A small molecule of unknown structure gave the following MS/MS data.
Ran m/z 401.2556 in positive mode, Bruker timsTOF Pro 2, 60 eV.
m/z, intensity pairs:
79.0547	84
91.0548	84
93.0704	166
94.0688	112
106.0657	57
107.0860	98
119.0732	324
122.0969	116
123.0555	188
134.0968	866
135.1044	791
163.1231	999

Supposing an [M+H]+ ion, M works out to 401.2556 - 1.0073 = 400.2483 Da.
Formula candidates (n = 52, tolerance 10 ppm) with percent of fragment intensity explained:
C15H32N10OS +0.5 ppm, 100%
C19H33FN4O4 -0.7 ppm, 97%
C22H32N4O3 +2.2 ppm, 97%
C19H36N4O3S -6.2 ppm, 100%
Result: C22H32N4O3 (+2.2 ppm, RDBE 9). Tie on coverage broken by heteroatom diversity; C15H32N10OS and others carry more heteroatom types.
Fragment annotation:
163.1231 C10H15N2+, loss of C12H18N2O3
135.1044 C9H13N+, loss of C13H20N3O3
134.0968 C9H12N+, loss of C13H21N3O3
123.0555 C6H7N2O+, loss of C16H26N2O2
119.0732 C8H9N+, loss of C14H24N3O3
In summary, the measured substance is CCOC1(c2nc(C3CCCO3)no2)CCN(Cc2cccc(C(C)C)n2)CC1, of composition C22H32N4O3.
